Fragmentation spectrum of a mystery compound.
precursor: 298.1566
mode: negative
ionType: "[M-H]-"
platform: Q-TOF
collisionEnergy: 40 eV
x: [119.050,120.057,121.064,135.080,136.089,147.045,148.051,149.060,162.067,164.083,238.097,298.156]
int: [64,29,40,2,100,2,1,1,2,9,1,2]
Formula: C17H21N3O2
Smiles: COc1cccc(C(C)C(=O)Nc2cnc(C(C)C)nc2)c1
